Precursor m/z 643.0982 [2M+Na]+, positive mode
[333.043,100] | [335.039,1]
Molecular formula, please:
C14H15ClN2O2S
What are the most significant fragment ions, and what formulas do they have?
333.043 C14H15ClN2NaO2S+
Instrument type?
Bruker timsTOF Pro 2
CE:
40 eV
CCS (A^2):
249.9
